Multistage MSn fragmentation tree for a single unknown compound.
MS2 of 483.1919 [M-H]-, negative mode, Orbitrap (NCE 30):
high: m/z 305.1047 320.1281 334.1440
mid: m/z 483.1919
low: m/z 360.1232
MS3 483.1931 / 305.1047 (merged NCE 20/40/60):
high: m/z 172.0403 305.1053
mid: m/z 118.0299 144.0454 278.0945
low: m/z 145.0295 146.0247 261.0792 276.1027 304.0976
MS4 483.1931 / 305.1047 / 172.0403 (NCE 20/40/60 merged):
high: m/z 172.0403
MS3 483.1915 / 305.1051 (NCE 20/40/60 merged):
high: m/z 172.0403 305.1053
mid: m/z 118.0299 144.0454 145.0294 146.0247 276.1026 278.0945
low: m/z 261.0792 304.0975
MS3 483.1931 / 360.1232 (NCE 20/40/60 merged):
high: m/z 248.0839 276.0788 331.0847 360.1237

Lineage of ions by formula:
C29H27N2O5-, minus C10H12NO2 gives C19H15NO3-
C29H27N2O5-, minus C10H12NO2 gives C19H15NO3-
C29H27N2O5-, minus C7H9NO gives C22H18NO4-
Molecular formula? C29H28N2O5
Translate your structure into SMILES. CCOc1ccc2c(c1)c(=O)c(C(=O)c1ccc(CC)cc1)cn2CC(=O)Nc1ccccc1OC
